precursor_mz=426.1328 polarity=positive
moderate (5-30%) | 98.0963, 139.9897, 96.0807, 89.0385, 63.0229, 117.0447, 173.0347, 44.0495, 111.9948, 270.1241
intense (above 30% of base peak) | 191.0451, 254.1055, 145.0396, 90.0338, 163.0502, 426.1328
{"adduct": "[M+H]+", "neutral_mass": "425.1255", "formula": "C21H20ClN5O3", "precursor_ion": "C21H21ClN5O3+", "groups": "amide; benzene ring; pyridine; piperidine; aryl chloride", "smiles": "O=C(NCC1CCCN(C(=O)c2n[nH]c3ccccc3c2=O)C1)c1ccncc1Cl", "instrument": "Orbitrap ID-X, MSn scans merged into one pseudo-MS2", "collision_energy": "NCE 20/40/45/60 merged"}
